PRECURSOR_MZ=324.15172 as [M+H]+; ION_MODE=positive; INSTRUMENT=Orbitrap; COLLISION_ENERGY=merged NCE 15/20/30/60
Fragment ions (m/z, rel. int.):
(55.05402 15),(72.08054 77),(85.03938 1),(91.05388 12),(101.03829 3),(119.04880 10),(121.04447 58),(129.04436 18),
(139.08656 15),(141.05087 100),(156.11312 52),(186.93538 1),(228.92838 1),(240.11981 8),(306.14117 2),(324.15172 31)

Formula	C16H19F2N3O2
Smiles	Cc1noc(C(NC(=O)C(C)c2c(F)cccc2F)C(C)C)n1
